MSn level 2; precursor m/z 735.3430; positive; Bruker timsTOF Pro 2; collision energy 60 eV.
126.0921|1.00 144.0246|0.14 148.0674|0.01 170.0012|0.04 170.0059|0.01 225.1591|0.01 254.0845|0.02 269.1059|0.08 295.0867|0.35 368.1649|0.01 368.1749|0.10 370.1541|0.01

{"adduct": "[2M+H]+", "neutral_mass": "367.1678", "formula": "C16H25N5O3S", "smiles": "CC(C)CNC(=O)N1CCCC(CC(=O)Nc2ncc(C(N)=O)s2)C1"}
